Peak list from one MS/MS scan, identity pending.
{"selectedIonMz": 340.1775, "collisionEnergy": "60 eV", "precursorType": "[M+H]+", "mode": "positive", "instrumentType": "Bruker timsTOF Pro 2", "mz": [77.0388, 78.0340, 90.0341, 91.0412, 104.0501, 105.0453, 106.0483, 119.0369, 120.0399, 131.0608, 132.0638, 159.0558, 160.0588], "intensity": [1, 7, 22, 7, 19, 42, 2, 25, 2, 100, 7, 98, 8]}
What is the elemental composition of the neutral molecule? C18H21N5O2
Does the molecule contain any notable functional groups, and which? amide; pyridine; pyrrolidine; imidazole
Top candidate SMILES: Cc1nc(C(=O)N2CCCC2c2noc(C(C)C)n2)c2ccccn12
